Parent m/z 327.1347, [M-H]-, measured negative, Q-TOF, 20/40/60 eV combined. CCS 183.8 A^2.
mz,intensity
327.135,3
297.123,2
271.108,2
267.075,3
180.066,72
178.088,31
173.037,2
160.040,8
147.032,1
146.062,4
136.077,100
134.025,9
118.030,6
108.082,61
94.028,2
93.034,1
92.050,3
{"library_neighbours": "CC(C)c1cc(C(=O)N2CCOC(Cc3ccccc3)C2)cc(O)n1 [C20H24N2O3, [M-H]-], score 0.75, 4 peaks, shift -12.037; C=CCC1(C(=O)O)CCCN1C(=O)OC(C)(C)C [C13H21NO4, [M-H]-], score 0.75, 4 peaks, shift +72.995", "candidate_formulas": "C18H20N2O4 (-1.0 ppm), C11H26ClN4O3P (-3.4 ppm), C18H23ClF2O (+4.3 ppm), C9H25N6O3PS (-8.1 ppm), C14H30ClO2PS (+8.3 ppm); 52 CHNOPSFCl formulas within 10 ppm", "formula": "C18H20N2O4", "precursor_ion": "C18H19N2O4-", "smiles": "CC(C)n1ccc(C(=O)Nc2ccccc2OC2COC2)cc1=O"}
